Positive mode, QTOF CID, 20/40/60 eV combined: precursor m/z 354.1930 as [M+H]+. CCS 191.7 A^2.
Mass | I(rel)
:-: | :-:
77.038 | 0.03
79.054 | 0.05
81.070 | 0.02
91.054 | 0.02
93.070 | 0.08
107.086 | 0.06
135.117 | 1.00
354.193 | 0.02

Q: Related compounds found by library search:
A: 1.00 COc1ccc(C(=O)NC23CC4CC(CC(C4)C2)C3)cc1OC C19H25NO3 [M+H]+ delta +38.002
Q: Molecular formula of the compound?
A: C19H23N5O2
Q: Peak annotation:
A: 135.117 C10H15+; 107.086 C8H11+; 93.070 C7H9+; 79.054 C6H7+
Q: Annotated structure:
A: O=C(Cn1nnn(-c2ccccc2)c1=O)NC12CC3CC(CC(C3)C1)C2
